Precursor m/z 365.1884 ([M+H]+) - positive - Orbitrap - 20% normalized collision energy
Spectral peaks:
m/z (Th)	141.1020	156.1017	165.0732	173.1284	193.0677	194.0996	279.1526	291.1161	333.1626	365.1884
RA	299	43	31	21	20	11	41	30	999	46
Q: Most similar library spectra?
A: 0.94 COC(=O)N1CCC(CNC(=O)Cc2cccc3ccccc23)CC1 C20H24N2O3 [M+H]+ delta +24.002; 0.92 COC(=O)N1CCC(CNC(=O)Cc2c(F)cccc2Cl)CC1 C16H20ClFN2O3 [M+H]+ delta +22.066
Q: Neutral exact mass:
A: 364.1821
Q: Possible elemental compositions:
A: C19H31ClF2S (+2.2 ppm), C19H28N2O3S (-2.6 ppm), C19H25F5O (-3.9 ppm), C9H23F3N8O4 (+4.6 ppm); 31 CHNOPSFCl formulas within 5 ppm
Q: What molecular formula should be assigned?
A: C19H28N2O3S
Q: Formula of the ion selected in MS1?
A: C19H29N2O3S+
Q: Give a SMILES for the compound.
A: COC(=O)N1CCC(CNC(=O)Cc2ccc(SC(C)C)cc2)CC1
